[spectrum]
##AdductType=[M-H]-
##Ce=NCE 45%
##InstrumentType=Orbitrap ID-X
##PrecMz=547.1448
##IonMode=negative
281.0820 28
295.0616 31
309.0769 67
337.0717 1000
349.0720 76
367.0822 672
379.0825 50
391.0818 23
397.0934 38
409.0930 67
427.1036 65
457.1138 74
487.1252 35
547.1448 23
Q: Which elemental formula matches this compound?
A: C26H28O13
Q: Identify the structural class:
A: Phenylpropanoids and polyketides > Flavonoids
Q: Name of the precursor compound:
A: Chrysin 6-C-arabinoside 8-C-glucoside
Q: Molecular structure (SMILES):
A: O=c1cc(-c2ccccc2)oc2c(C3OC(CO)C(O)C(O)C3O)c(O)c(C3OCC(O)C(O)C3O)c(O)c12
Q: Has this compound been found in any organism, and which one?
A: Scutellaria baicalensis
